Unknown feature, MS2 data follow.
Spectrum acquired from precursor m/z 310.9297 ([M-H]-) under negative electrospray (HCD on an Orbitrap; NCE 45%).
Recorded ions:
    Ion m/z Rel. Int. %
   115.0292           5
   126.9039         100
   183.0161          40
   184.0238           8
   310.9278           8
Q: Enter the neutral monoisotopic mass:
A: 311.9371
Q: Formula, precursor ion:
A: C8H3F3IN2-
Q: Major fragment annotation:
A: 184.0238 C8H3F3N2-, 183.0161 C8H2F3N2-, 126.9039 I-
Q: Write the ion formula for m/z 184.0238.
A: C8H3F3N2-
Q: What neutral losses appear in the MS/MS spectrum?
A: I (an iodine radical) to 184.0238, HI (hydrogen iodide) to 183.0161
Q: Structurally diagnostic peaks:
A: 126.9039 = iodide
Q: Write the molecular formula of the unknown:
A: C8H4F3IN2
Q: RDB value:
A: 6
Q: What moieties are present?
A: benzene ring, pyrazole, trifluoromethyl
Q: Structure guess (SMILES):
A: FC(F)(F)c1ccc2c(I)[nH]nc2c1
